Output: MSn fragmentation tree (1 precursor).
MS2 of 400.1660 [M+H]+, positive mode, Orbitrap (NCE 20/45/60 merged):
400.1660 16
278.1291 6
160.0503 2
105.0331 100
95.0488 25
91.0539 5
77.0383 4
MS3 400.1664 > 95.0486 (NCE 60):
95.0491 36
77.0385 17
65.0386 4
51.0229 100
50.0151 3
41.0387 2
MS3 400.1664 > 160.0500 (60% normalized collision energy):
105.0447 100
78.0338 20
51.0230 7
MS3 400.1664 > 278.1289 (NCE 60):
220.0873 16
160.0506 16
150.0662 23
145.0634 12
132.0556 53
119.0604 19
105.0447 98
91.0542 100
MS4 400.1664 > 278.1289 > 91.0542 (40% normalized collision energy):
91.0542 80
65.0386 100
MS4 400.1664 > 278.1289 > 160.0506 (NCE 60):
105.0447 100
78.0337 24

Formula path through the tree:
C24H22N3O3+ -(C16H16O2)-> C8H6N3O+
C24H22N3O3+ -(C7H6O2)-> C17H16N3O+ -(C10H9N3O)-> C7H7+
C24H22N3O3+ -(C7H6O2)-> C17H16N3O+ -(C9H10)-> C8H6N3O+
FORMULA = C24H21N3O3
CLASS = Organoheterocyclic compounds / Benzimidazoles
SMILES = O=C(O)c1ccc2c(c1)nc(NC(=O)c1ccccc1)n2CCCc1ccccc1
